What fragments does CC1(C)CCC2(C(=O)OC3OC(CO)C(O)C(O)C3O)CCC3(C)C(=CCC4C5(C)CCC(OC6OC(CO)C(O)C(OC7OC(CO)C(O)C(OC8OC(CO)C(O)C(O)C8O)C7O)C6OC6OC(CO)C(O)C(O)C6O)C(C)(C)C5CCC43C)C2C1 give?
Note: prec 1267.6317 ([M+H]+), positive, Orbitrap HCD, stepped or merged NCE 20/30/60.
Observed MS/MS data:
strong (>30%): 325.113 [C12H21O10+] 163.060 [C6H11O5+] 145.049 [C6H9O4+] 127.039 [C6H7O3+] 85.028 [C4H5O2+]
medium (5-30%): 97.028 [C5H5O2+] 91.039 [C3H7O3+] 69.033 [C4H5O+]
